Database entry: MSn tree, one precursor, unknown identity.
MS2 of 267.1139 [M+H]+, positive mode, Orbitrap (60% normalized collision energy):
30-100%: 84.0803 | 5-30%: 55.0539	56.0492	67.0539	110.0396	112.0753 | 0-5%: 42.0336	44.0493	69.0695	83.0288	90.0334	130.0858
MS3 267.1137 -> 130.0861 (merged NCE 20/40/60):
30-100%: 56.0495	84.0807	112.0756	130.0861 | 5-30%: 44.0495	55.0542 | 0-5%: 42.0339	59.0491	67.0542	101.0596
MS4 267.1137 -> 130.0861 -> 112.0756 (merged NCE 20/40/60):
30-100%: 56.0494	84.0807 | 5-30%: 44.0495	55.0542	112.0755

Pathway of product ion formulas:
C13H16FN2O3+ -(C7H4FNO)-> C6H12NO2+ -(H2O)-> C6H10NO+
formula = C13H15FN2O3
smiles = O=C(O)C1CCCN(C(=O)Nc2ccccc2F)C1
